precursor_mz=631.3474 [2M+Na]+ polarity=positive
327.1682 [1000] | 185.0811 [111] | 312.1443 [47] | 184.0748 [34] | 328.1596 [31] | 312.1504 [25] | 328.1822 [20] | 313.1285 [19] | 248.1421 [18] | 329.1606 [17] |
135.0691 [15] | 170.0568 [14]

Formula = C17H24N2O3
Smiles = c1ccc2c(c1OC)N(CC(=O)N1CCOC(C)C1)CCC2
Instrument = Bruker timsTOF Pro 2
Collision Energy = 60 eV
Ccs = 247.3
